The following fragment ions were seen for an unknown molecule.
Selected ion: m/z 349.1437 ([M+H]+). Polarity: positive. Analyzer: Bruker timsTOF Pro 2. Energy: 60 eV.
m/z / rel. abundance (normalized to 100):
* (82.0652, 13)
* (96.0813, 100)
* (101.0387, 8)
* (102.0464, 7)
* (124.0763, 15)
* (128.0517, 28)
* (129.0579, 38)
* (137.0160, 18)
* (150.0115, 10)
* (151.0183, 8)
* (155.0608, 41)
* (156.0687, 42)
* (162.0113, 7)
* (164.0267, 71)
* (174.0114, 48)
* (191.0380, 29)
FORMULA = C17H21ClN4O2
SMILES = NC(=O)CC1(O)CCCN(Cc2c[nH]nc2-c2cccc(Cl)c2)C1
NAME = 2-(1-{[3-(3-chlorophenyl)-1H-pyrazol-4-yl]methyl}-3-hydroxypiperidin-3-yl)acetamide
